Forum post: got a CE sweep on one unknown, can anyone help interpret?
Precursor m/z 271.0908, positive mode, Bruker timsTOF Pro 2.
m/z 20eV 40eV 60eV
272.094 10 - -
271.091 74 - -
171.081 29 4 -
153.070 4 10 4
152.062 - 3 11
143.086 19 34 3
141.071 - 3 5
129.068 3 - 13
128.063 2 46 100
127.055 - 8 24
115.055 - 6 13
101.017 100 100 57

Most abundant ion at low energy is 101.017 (C3H5N2S+); at high energy it is 128.063 (C10H8+).
1. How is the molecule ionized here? [M+H]+
2. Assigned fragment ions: 171.081 C12H11O+; 152.062 C12H8+; 143.086 C11H11+; 128.063 C10H8+; 127.055 C10H7+; 115.055 C9H7+; 101.017 C3H5N2S+
3. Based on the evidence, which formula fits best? C15H14N2OS
4. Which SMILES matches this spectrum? O=C(Nc1nccs1)C1CC12CCc1ccccc12
